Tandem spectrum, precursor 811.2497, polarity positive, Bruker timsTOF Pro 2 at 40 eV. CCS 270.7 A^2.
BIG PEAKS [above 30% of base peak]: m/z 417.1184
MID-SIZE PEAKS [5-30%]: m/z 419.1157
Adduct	[2M+Na]+
Formula	C19H23ClN2O5
Fragments	417.1184 C19H23ClN2NaO5+
